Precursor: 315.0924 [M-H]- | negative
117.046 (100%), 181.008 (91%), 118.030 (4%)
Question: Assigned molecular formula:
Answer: C15H16N4O2S
Question: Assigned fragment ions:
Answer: 181.008 C7H5N2O2S-, 117.046 C7H5N2-
Question: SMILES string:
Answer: N#Cc1cccc(S(=O)(=O)NCc2cnn3c2CCCC3)c1
Question: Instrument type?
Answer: Bruker timsTOF Pro 2
Question: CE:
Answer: 40 eV
Question: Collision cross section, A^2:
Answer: 171.8
